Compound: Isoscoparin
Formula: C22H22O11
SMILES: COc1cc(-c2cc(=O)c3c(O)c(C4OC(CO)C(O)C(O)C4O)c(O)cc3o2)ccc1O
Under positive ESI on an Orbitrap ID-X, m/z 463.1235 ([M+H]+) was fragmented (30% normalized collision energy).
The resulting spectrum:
301.0702:5[C16H13O6+] 313.0704:100[C17H13O6+] 325.0701:5[C18H13O6+] 339.0862:4[C19H15O6+] 343.0806:78[C18H15O7+] 353.1014:10 367.0805:55[C20H15O7+] 379.0808:10[C21H15O7+] 381.0966:6[C21H17O7+] 391.0807:12[C22H15O7+] 397.0915:13[C21H17O8+] 409.0914:24[C22H17O8+] 427.1017:17[C22H19O9+] 445.1117:3[C22H21O10+]
